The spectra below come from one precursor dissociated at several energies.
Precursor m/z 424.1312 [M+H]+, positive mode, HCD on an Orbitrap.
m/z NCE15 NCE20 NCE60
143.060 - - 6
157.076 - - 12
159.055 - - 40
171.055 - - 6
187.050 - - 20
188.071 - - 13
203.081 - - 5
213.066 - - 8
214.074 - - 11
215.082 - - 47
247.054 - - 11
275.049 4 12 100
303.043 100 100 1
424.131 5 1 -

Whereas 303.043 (C14H11N2O4S+) is the most intense fragment under gentle conditions, 275.049 (C13H11N2O3S+) prevails under harsh ones.
1. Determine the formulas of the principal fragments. 303.043 C14H11N2O4S+; 275.049 C13H11N2O3S+; 247.054 C12H11N2O2S+; 215.082 C12H11N2O2+; 214.074 C12H10N2O2+; 187.050 C10H7N2O2+; 159.055 C9H7N2O+; 157.076 C10H9N2+
2. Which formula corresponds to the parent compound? C22H21N3O4S
3. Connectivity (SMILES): Cc1ccc(NC(=O)CSc2nccn(-c3ccc4c(c3)OCCO4)c2=O)c(C)c1
